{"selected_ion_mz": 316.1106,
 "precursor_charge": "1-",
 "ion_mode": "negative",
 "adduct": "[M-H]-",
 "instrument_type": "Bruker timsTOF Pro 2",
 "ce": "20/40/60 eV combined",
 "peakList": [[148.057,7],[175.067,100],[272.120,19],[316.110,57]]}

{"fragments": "272.120 C15H15FN3O-; 175.067 C10H8FN2-", "neutral_losses": "CO2 (carbon dioxide) to 272.120", "formula": "C16H16FN3O3", "rdbe": "10", "name": "2-cyclopropyl-2-{[1-(4-fluorophenyl)-4-methyl-1H-pyrazol-3-yl]formamido}acetic acid", "smiles": "Cc1cn(-c2ccc(F)cc2)nc1C(=O)NC(C(=O)O)C1CC1"}
